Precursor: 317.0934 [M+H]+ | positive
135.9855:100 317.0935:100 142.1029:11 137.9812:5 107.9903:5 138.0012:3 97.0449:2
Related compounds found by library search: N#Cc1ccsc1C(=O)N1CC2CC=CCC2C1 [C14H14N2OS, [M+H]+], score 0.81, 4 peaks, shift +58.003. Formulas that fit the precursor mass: C14H15F3N2OS (+1.3 ppm), C10H14FN6O3P (+3.9 ppm), C9H16N8OS2 (-8.6 ppm), C10H22Cl2N4OS (-9.5 ppm); 70 CHNOPSFCl formulas within 10 ppm. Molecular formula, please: C14H15F3N2OS. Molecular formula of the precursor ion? C14H16F3N2OS+. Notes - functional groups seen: amide; nitrile; piperidine; thiophene; trifluoromethyl. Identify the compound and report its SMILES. CC1(C)CN(C(=O)c2sccc2C#N)CCC1C(F)(F)F. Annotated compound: 2-[3,3-dimethyl-4-(trifluoromethyl)piperidine-1-carbonyl]thiophene-3-carbonitrile. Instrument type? Bruker timsTOF Pro 2. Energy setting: 20/40/60 eV combined. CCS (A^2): 163.9.
